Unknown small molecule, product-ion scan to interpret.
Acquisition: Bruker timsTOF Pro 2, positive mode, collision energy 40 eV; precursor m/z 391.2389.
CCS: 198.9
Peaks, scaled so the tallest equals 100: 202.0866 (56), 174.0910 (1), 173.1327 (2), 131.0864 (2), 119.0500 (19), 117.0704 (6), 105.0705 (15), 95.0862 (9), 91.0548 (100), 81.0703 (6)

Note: [M+H]+ assumed; M = 391.2389 - 1.0073 = 390.2316 Da.
Formula: C25H30N2O2, +2.3 ppm, RDBE 12 (one of 47 candidates at 10 ppm).
The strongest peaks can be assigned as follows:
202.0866 C12H12NO2+, loss of C13H19N
119.0500 C8H7O+, loss of C17H24N2O
105.0705 C8H9+, loss of C17H22N2O2
95.0862 C7H11+, loss of C18H20N2O2
91.0548 C7H7+, loss of C18H24N2O2; benzyl/tropylium
Cleaved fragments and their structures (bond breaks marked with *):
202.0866 *C(=O)c1cccc(CN2CCCC2=O)c1
119.0500 *Cc1cccc(C(*)=O)c1
95.0862 *C(*)C1CCCCC1
Annotation: O=C(NC(c1ccccc1)C1CCCCC1)c1cccc(CN2CCCC2=O)c1, C25H30N2O2
